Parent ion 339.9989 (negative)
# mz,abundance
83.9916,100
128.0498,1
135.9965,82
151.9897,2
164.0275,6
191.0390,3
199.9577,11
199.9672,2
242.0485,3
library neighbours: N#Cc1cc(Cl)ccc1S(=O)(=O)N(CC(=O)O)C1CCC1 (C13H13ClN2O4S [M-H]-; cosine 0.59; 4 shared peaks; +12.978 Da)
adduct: [M-H]-
candidate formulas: C13H12ClN3O2S2 (+0.7 ppm), C12H17Cl2NO2S2 (-4.7 ppm), C6H15Cl2FN5O2PS (+4.9 ppm), C13H6ClF6NO (+5.8 ppm), C9H8ClN9S2 (+8.5 ppm); 113 CHNOPSFCl formulas within 10 ppm
formula: C13H12ClN3O2S2
precursor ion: C13H11ClN3O2S2-
smiles: CCC(NS(=O)(=O)c1cc(Cl)ccc1C#N)c1nccs1
instrument: Bruker timsTOF Pro 2
collision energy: 40 eV
ccs: 169.0
